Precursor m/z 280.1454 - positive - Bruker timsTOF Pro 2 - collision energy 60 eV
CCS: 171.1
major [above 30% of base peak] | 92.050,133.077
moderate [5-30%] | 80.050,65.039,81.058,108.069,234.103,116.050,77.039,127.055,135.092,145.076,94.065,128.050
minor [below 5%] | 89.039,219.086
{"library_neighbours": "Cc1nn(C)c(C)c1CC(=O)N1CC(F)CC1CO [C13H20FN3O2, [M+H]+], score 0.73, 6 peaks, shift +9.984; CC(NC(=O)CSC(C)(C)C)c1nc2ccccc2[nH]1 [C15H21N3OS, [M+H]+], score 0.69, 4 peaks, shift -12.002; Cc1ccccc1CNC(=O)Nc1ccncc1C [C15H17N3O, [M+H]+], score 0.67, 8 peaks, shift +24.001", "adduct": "[M+H]+", "formula": "C17H17N3O", "name": "3-[4-(6-methylpyridin-2-yl)morpholin-2-yl]benzonitrile", "smiles": "Cc1cccc(N2CCOC(c3cccc(C#N)c3)C2)n1"}
